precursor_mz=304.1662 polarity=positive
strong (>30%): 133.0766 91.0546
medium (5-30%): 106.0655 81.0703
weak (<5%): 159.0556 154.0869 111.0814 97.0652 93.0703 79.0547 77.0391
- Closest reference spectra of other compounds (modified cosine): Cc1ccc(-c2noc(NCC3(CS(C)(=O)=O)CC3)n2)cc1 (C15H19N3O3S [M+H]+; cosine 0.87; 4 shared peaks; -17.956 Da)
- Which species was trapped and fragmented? [M+H]+
- What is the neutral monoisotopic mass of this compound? 303.1583
- So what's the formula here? C16H21N3O3
- What's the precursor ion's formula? C16H22N3O3+
- Label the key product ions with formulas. 133.0766 C8H9N2+, 91.0546 C7H7+, 81.0703 C6H9+
- Propose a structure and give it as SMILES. c1(NCC2(CCO)CCOC2)nc(-c2ccc(C)cc2)no1
- MS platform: Bruker timsTOF Pro 2
- CE: 40 eV
- CCS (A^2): 171.0
